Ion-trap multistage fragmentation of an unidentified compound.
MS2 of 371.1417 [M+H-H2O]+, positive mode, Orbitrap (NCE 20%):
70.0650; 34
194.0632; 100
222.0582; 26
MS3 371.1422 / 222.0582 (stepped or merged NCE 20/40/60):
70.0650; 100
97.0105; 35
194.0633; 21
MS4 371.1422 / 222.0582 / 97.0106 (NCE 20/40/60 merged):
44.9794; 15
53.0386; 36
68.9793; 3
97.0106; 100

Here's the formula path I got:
C20H23N2O3S+, minus C9H11NO gives C11H12NO2S+, minus C6H7NO2 gives C5H5S+
1. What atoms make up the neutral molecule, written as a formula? C20H24N2O4S
2. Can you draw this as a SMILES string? N1(C(=O)Cc2cccs2)CCCC1C(=O)NCC(O)c1ccc(OC)cc1
